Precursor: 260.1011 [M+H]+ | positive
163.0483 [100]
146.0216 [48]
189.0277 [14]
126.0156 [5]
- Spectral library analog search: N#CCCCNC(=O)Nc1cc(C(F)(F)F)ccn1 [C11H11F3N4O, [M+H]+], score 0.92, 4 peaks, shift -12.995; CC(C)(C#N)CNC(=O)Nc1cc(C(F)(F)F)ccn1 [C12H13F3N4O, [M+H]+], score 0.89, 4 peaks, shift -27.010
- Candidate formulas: C11H12F3N3O (+2.2 ppm), C9H9N9O (+3.2 ppm), C8H19ClFN3OS (+6.5 ppm); 18 CHNOPSFCl formulas within 10 ppm
- Based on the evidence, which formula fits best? C11H12F3N3O
- Name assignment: 3-(cyclopropylmethyl)-1-[4-(trifluoromethyl)pyridin-2-yl]urea
- Structure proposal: O=C(NCC1CC1)Nc1cc(C(F)(F)F)ccn1
- MS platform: Bruker timsTOF Pro 2
- CE: 40 eV
- Collision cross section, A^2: 155.7
